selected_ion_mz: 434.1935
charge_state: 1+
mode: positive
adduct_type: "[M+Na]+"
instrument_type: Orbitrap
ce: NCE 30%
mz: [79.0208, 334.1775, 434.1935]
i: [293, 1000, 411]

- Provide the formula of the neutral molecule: C24H29NO5
- Fragment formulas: 334.1775 C20H25NNaO2+
- Please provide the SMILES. CCOC(=O)C(C)CC(Cc1ccc(-c2ccccc2)cc1)NC(=O)CCC(=O)O
- Name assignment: Sacubitril
